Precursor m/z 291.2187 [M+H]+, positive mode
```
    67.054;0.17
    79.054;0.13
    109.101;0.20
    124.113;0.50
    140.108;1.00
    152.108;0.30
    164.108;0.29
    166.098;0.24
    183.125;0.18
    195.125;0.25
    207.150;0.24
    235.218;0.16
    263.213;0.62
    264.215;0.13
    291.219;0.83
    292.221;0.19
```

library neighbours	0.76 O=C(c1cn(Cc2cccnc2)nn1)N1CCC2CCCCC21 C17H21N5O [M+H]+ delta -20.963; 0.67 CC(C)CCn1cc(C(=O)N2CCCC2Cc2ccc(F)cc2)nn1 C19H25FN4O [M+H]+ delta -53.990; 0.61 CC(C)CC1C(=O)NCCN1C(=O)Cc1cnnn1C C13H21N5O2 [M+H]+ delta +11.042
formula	C16H26N4O
fragments	152.108 C9H14NO+; 140.108 C8H14NO+; 124.113 C8H14N+
groups	amide; pyrrolidine
smiles	CC(C)CCn1cc(C(=O)N2CCC3CCCCC32)nn1
instrument	Bruker timsTOF Pro 2
collision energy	stepped 20/40/60 eV
ccs	175.3
